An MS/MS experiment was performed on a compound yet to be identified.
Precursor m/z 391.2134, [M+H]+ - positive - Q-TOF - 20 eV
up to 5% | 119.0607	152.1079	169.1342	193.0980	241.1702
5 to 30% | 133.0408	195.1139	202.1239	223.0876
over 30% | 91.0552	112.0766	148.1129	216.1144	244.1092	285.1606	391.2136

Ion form [M+H]+; neutral M computed as 391.2134 - 1.0073 = 390.2061.
10 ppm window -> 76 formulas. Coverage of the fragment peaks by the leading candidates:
C23H26N4O2 +1.4 ppm, 100%
C20H27FN4O3 -1.5 ppm, 96%
C21H31N2O3P -2.8 ppm, 96%
Fragment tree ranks C23H26N4O2 first (+1.4 ppm, RDBE 13).
Assign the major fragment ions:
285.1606 C17H21N2O2+, loss of C6H6N2
244.1092 C13H14N3O2+, loss of C10H13N
223.0876 C14H11N2O+, loss of C9H16N2O
216.1144 C12H14N3O+, loss of C11H13NO
148.1129 C10H14N+, loss of C13H13N3O2
112.0766 C6H10NO+, loss of C17H17N3O
91.0552 C7H7+, loss of C16H20N4O2; benzyl/tropylium
Structural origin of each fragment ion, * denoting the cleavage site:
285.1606 *C(=O)N1CCC(C(=O)N(Cc2ccccc2)C2CC2)CC1
244.1092 *C(=O)C1CCN(C(=O)c2cc(C#N)cn2C)CC1
216.1144 *C1CCN(C(=O)c2cc(C#N)cn2C)CC1
148.1129 *N(Cc1ccccc1)C1CC1
Everything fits Cn1cc(C#N)cc1C(=O)N1CCC(C(=O)N(Cc2ccccc2)C2CC2)CC1, a C23H26N4O2 molecule.
